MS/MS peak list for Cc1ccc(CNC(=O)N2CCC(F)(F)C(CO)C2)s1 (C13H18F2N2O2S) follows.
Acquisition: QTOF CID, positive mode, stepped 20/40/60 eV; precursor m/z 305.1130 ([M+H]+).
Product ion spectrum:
peaks <- data.frame(MZ = c(77.039, 78.046, 85.046, 106.030, 111.027, 114.072, 134.078, 152.089, 158.062, 178.068, 207.095),
  I = c(5, 3, 4, 5, 47, 9, 4, 4, 3, 100, 11),
  label = c("C3H6FO+", NA, "C5H6F+", NA, "C6H7S+", "C6H9FN+", "C6H10F2N+", "C6H12F2NO+", "C7H9FNO2+", NA, "C11H15N2S+"))
Collision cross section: 164.6
